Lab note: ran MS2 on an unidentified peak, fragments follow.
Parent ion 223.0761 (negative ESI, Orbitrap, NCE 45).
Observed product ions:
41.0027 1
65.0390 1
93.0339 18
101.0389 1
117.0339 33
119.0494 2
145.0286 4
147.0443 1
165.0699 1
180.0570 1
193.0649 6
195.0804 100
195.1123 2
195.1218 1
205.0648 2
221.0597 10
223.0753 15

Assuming [M-H]-, subtracting the adduct gives 223.0761 + 1.0073 = 224.0834 Da for the neutral.
Considering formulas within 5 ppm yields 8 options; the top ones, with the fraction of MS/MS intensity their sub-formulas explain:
C5H10F2N6O2 +0.2 ppm, 90%
C15H12O2 -1.6 ppm, 99%
C6H14FN4O2P -2.1 ppm, 99%
C7H14ClFN4O -2.9 ppm, 87%
Parsimony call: C15H12O2 (-1.6 ppm, RDBE 10) beats C6H14FN4O2P, which covers the fragments equally but needs more heteroatom kinds.
Diagnostic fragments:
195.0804 C14H11O-, loss of carbon monoxide (CO)
145.0286 C9H5O2-, loss of benzene (C6H6)
117.0339 C8H5O-, loss of C7H6O
93.0339 C6H5O-, loss of C9H6O
Which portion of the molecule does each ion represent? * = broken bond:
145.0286 *C(=O)C=Cc1ccccc1O
117.0339 *C=Cc1ccccc1O
93.0339 *c1ccccc1O
The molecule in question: 2-Hydroxychalcone (C15H12O2), SMILES O=C(C=Cc1ccccc1O)c1ccccc1.
